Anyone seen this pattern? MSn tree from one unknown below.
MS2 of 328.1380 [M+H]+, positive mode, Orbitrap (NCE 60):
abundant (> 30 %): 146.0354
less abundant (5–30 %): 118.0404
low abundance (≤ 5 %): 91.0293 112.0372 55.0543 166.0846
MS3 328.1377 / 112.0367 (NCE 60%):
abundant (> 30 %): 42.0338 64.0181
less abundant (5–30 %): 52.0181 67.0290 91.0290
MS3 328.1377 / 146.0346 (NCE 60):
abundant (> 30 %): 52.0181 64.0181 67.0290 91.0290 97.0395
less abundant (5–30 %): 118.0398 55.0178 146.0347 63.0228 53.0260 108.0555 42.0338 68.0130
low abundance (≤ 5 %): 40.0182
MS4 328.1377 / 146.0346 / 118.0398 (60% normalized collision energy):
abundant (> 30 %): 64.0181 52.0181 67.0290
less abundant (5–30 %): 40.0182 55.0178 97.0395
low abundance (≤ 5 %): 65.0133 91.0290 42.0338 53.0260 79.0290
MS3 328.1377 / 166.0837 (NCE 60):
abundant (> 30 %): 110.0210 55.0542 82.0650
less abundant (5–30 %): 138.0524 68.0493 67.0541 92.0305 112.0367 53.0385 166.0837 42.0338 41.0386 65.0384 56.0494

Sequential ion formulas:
C14H17F3N5O+, minus C11H12N4O gives C3H5F3N+
C14H17F3N5O+, minus C7H13F3N2 gives C7H4N3O+, minus CO gives C6H4N3+
C14H17F3N5O+, minus C7H6N4O gives C7H11F3N+
Question: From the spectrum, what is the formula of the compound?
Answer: C14H16F3N5O
Question: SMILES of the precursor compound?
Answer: O=C(NC1CCN(CC(F)(F)F)CC1)c1cnn2ccncc12
